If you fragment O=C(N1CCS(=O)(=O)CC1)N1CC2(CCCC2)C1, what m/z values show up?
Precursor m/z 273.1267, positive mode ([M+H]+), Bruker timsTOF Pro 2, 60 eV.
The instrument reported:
mz,intensity,formula
65.040,3,C5H5+
67.054,21,C5H7+
68.051,4,C4H6N+
70.029,9,C3H4NO+
77.039,59,C6H5+
78.048,8,
79.055,30,C6H7+
81.070,30,C6H9+
82.029,6,C4H4NO+
84.045,7,C4H6NO+
91.055,56,C7H7+
93.070,56,C7H9+
94.065,13,C6H8N+
95.050,4,C6H7O+
95.085,100,C7H11+
110.097,9,C7H12N+
CCS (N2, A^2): 164.0
